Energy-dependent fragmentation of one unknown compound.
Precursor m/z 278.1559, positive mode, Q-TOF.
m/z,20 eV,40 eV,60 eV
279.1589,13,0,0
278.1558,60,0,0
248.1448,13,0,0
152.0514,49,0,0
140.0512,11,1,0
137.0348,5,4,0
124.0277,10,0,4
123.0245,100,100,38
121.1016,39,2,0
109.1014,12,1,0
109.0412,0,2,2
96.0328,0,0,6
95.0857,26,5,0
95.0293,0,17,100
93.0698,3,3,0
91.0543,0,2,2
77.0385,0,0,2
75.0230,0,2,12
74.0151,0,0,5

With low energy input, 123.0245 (C7H4FO+) is the prominent product ion; with high energy input, 95.0293 (C6H4F+) is.
What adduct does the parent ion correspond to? [M+H-H2O]+. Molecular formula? C16H22FNO3. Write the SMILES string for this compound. CC(C)(CNC(=O)c1cccc(F)c1)C1(O)CCOCC1.
